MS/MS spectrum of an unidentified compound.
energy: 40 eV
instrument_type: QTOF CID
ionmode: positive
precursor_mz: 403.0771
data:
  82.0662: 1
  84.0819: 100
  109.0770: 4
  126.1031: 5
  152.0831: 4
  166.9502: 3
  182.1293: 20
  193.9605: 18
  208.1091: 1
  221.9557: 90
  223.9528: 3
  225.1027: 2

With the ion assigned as [M+H]+, the free molecule has mass 403.0771 - 1.0073 = 402.0698.
Allowing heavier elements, C18H19BrN4O2 fits at +1.7 ppm (RDBE 11).
Key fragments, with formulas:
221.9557 C9H5BrNO+, loss of C9H15N3O
193.9605 C8H5BrN+, loss of C10H15N3O2
182.1293 C9H16N3O+, loss of C9H4BrNO
152.0831 C7H10N3O+, loss of C11H10BrNO
126.1031 C6H12N3+, loss of C12H8BrNO2
109.0770 C6H9N2+, loss of C12H11BrN2O2
84.0819 C5H10N+, loss of C13H10BrN3O2; tetrahydropyridinium (piperidine type)
The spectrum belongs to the C18H19BrN4O2 compound CCc1nc(C2CCCCN2C(=O)c2[nH]c3ccccc3c2Br)no1.
